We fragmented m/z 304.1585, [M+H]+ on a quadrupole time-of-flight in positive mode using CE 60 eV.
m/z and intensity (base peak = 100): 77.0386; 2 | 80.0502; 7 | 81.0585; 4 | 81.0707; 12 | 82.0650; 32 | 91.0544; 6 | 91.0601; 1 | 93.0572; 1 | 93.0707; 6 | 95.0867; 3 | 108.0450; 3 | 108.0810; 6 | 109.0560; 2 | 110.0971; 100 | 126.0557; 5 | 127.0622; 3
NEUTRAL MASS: 303.1504
PRECURSOR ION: C14H26NO4S+
FRAGMENTS: 110.0971 C7H12N+, 91.0544 C7H7+, 82.0650 C5H8N+, 81.0707 C6H9+, 80.0502 C5H6N+
FORMULA: C14H25NO4S
RDBE: 3
GROUPS: carboxylic acid; sulfonamide; pyrrolidine
SMILES: CC(C)(C)CCS(=O)(=O)N1CCC2(C(=O)O)CCCC12
